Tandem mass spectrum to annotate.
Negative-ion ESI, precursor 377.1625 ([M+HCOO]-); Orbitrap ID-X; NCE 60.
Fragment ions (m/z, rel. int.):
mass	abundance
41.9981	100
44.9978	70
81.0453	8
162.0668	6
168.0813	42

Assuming [M+HCOO]-, what neutral mass results? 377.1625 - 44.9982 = 332.1643 Da.
Exam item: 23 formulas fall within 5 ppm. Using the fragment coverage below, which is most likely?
C17H21FN4O2 -1.7 ppm, 100%
C20H20N4O +1.8 ppm, 100%
C10H18F2N10O +3.0 ppm, 100%
Fragment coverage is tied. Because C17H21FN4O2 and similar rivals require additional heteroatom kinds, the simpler C20H20N4O is chosen (+1.8 ppm; RDBE 13).
Breaking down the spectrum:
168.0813 C12H10N-, loss of C9H11N3O3
162.0668 C8H8N3O-, loss of C13H13NO2
81.0453 C4H5N2-, loss of C17H16N2O3
41.9981 CNO-, loss of C20H21N3O2; cyanate
Annotated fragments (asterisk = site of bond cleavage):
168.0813 *c1cc(C2CC2)nc2ccccc12
162.0668 *C(=O)NC1CCc2nc[nH]c2C1
Compound: n1c(C2CC2)cc(C(=O)NC2CCc3nc[nH]c3C2)c2ccccc12; Formula: C20H20N4O
